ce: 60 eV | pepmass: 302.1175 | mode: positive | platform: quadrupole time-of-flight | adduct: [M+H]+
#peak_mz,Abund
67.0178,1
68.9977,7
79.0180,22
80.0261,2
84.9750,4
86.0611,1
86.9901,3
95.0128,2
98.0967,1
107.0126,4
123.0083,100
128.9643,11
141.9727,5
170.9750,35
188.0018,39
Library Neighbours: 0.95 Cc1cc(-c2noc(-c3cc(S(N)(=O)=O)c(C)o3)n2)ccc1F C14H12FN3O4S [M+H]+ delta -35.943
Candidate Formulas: C12H16F5NO2 (+0.3 ppm), C12H19N3O4S (+2.0 ppm), C18H14F3N (+7.9 ppm); 42 CHNOPSFCl formulas within 10 ppm
Formula: C12H19N3O4S
Fragments: 188.0018 C6H6NO4S+, 170.9750 C6H3O4S+, 128.9643 C4HO3S+, 107.0126 C6H3O2+, 79.0180 C5H3O+
Smiles: Cc1oc(C(=O)N2CC(C)NC(C)C2)cc1S(N)(=O)=O
